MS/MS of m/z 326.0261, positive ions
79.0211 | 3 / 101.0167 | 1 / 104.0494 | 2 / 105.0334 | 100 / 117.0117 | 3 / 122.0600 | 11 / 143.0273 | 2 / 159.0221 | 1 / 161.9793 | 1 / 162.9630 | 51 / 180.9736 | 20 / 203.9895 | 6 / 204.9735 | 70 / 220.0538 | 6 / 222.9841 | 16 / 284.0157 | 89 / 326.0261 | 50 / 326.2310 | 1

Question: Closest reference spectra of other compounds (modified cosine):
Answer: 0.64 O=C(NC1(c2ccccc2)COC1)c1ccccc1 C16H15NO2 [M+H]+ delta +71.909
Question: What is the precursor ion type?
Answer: [M+H]+
Question: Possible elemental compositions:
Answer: C12H11N3O4S2 (-0.8 ppm), C10H11ClF2N3O3P (-2.0 ppm), C10H12ClNO9 (-3.8 ppm), C17H9Cl2N3 (+4.5 ppm); 44 CHNOPSFCl formulas within 5 ppm
Question: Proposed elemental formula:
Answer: C12H11N3O4S2
Question: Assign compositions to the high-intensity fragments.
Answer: 284.0157 C10H10N3O3S2+; 204.9735 C5H5N2O3S2+; 105.0334 C7H5O+
Question: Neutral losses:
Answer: C2H2O (ketene) to 284.0157
Question: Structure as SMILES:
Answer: CC(=O)Nc1ncc(S(=O)(=O)NC(=O)c2ccccc2)s1
Question: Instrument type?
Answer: Orbitrap ID-X
Question: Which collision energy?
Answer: 20% (normalized)
